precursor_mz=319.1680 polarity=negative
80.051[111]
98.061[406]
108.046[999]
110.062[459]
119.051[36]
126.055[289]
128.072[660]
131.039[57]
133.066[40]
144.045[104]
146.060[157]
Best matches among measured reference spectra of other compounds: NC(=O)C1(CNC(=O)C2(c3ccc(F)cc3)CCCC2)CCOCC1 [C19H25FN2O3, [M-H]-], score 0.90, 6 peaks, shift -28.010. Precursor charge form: [M-H]-. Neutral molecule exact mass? 320.1736. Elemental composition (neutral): C17H24N2O4. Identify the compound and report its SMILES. COc1ccccc1CCC(=O)NCC1(C(N)=O)CCOCC1. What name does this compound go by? 4-{[3-(2-methoxyphenyl)propanamido]methyl}oxane-4-carboxamide. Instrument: Bruker timsTOF Pro 2. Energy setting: 60 eV. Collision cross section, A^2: 176.8.
